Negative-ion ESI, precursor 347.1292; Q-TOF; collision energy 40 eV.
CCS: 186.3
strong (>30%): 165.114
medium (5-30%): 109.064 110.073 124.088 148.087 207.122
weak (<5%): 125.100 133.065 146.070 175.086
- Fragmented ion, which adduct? [M-H]-
- Monoisotopic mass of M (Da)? 348.1353
- Ion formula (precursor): C17H20ClN4O2-
- Note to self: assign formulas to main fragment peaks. 165.114 C8H13N4-; 148.087 C8H10N3-; 124.088 C6H10N3-; 110.073 C5H8N3-; 109.064 C7H9O-
- m/z 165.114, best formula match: C8H13N4-
- Precursor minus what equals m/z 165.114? C9H7ClO2
- Predicted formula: C17H21ClN4O2
- Unsaturation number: 9
- What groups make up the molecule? amide; benzene ring; aryl chloride
- What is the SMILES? C(OCc1ccccc1Cl)C(=O)NC1CCc2nnc(CC)n2C1
- Putative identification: 2-[(2-chlorophenyl)methoxy]-N-{3-ethyl-5H,6H,7H,8H-[1,2,4]triazolo[4,3-a]pyridin-6-yl}acetamide
